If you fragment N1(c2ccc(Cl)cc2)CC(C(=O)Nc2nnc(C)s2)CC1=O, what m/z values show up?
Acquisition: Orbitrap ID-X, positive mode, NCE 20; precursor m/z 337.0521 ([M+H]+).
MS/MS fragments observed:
W, ≤ 5 %	116.0274 [C3H6N3S+], 222.0316 [C11H9ClNO2+]
M, 5–30 %	140.0258 [C7H7ClN+], 170.0380 [C6H8N3OS+], 337.0520 [C14H14ClN4O2S+]
S, > 30 %	198.0329 [C7H8N3O2S+]
